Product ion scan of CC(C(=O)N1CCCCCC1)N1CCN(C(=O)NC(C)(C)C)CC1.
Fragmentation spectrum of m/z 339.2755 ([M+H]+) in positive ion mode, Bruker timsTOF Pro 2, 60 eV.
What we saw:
strong (>30%): 113.1080
medium (5-30%): 84.0692 84.0819
weak (<5%): 70.0666 98.0848
CCS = 192.6
